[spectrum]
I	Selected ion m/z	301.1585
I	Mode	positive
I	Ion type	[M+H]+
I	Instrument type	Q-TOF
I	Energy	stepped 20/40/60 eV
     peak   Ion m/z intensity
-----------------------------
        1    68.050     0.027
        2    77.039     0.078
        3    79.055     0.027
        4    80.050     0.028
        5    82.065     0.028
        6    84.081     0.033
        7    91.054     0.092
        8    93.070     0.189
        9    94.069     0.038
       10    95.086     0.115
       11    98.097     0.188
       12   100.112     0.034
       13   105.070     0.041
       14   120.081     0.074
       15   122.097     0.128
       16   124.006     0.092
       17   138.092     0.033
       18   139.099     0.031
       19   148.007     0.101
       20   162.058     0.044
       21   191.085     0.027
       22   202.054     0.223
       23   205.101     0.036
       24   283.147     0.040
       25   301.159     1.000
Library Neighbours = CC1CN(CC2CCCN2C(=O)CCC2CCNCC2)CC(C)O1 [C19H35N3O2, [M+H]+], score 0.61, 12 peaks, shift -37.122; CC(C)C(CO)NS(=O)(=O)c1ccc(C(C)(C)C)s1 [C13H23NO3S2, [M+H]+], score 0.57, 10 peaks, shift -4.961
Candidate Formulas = C14H24N2O3S (+1.5 ppm), C15H25O4P (+7.3 ppm), C13H27Cl2FN2 (-7.7 ppm), C12H23F3N2OS (+9.7 ppm); 29 CHNOPSFCl formulas within 10 ppm
Formula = C14H24N2O3S
Groups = sulfonamide, piperidine, pyrrolidine
Smiles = CC1CCCN(S(=O)(=O)N2CC3C4CCC(O4)C3C2)C1
